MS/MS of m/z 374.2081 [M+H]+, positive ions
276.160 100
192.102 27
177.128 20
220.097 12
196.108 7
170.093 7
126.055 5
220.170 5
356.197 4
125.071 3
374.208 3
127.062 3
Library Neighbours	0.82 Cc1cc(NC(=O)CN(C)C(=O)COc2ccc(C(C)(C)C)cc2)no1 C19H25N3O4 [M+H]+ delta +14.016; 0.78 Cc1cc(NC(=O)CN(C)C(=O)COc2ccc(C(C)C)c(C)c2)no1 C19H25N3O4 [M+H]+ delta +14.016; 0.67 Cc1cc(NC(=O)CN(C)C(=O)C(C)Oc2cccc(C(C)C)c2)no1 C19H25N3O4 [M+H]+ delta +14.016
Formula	C20H27N3O4
Groups	amide, benzene ring
Smiles	Cc1cc(NC(=O)CN(C)C(=O)C(C)Oc2ccc(C(C)(C)C)cc2)no1
Name	2-(4-tert-butylphenoxy)-N-methyl-N-{[(5-methyl-1,2-oxazol-3-yl)carbamoyl]methyl}propanamide
Instrument	Bruker timsTOF Pro 2
Collision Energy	20 eV
Ccs	189.9
